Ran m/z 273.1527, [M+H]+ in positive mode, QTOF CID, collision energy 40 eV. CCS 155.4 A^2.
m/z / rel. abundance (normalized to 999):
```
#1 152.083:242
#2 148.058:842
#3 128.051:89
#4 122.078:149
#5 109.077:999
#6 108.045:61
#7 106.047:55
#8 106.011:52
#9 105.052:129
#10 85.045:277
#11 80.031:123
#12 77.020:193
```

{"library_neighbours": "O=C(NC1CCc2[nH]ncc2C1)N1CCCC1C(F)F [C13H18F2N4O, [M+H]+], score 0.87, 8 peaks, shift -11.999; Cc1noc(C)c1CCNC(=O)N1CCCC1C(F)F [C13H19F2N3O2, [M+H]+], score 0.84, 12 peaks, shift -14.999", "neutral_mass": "272.1449", "formula": "C12H18F2N4O", "fragments": "152.083 C7H10N3O+, 148.058 C6H8F2NO+, 85.045 C5H6F+", "groups": "urea, pyrrolidine, pyrazole", "smiles": "Cn1cc(CCNC(=O)N2CCCC2C(F)F)cn1"}
